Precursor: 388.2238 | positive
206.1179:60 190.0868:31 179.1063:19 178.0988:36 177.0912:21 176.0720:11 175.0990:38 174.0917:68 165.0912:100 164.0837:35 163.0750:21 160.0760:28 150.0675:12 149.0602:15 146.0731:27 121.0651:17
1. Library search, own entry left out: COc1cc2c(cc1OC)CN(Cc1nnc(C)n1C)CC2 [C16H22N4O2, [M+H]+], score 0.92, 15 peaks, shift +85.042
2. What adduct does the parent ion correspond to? [M+H]+
3. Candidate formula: C21H29N3O4
4. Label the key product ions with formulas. 206.1179 C12H16NO2+, 190.0868 C11H12NO2+, 178.0988 C9H12N3O+, 175.0990 C11H13NO+, 174.0917 C11H12NO+, 165.0912 C10H13O2+, 164.0837 C8H10N3O+, 160.0760 C10H10NO+
5. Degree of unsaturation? 9
6. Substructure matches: amide, methoxy, tertiary amine, benzene ring
7. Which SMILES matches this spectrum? COc1cc2c(cc1OC)CN(CC(=O)N1CC(NC(=O)C3CCC3)C1)CC2
8. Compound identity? N-{1-[2-(6,7-dimethoxy-1,2,3,4-tetrahydroisoquinolin-2-yl)acetyl]azetidin-3-yl}cyclobutanecarboxamide
9. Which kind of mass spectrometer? Bruker timsTOF Pro 2
10. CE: 60 eV
11. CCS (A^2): 197.1
